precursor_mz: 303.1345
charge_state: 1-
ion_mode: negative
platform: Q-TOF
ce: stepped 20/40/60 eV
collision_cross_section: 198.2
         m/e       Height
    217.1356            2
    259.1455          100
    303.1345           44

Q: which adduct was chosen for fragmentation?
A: [M-H]-
Q: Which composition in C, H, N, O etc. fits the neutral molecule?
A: C16H20N2O4
Q: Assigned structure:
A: CC(=O)N(C)C1CCN(C(=O)c2ccc(C(=O)O)cc2)CC1
